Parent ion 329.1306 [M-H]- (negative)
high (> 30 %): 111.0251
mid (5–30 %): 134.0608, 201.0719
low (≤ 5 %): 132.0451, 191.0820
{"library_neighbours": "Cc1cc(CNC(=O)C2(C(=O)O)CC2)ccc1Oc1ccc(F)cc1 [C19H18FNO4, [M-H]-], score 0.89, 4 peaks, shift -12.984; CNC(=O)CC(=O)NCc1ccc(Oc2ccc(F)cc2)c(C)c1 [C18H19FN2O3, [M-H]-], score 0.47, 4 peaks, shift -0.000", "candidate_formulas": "C18H19FN2O3 (-0.3 ppm), C16H19ClN6 (+5.8 ppm), C12H28Cl2N4S (-10.0 ppm); 60 CHNOPSFCl formulas within 10 ppm", "formula": "C18H19FN2O3", "fragments": "201.0719 C13H10FO-; 134.0608 C8H8NO-; 111.0251 C6H4FO-", "name": "2-acetamido-N-{[4-(4-fluorophenoxy)-3-methylphenyl]methyl}acetamide", "smiles": "C(=O)(CNC(C)=O)NCc1ccc(Oc2ccc(F)cc2)c(C)c1", "instrument": "Bruker timsTOF Pro 2", "collision_energy": "60 eV", "ccs": "189.9"}
